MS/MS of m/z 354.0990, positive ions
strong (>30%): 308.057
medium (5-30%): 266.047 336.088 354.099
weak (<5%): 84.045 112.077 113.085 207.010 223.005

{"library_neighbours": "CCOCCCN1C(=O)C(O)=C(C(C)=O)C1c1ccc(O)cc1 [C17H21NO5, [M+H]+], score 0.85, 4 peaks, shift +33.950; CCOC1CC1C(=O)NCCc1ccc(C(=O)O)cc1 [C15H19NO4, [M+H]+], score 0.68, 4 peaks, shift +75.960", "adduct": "[M+H]+", "candidate_formulas": "C14H18F3NO4S (+2.4 ppm), C20H19NOS2 (+2.6 ppm), C10H18F3NO9 (-4.7 ppm), C18H10F3N5 (+8.2 ppm), C11H20Cl2F3N3O2 (+9.2 ppm); 98 CHNOPSFCl formulas within 10 ppm", "formula": "C14H18F3NO4S", "precursor_ion": "C14H19F3NO4S+", "fragments": "336.088 C14H17F3NO3S+; 308.057 C12H13F3NO3S+; 266.047 C12H12NO4S+", "rdbe": "5", "groups": "alcohol; sulfonamide; benzene ring; morpholine; trifluoromethyl", "smiles": "Cc1ccc(S(=O)(=O)N2CCOCC2CCO)cc1C(F)(F)F", "name": "2-{4-[4-methyl-3-(trifluoromethyl)benzenesulfonyl]morpholin-3-yl}ethan-1-ol", "instrument": "Bruker timsTOF Pro 2", "collision_energy": "20 eV", "ccs": "169.0"}
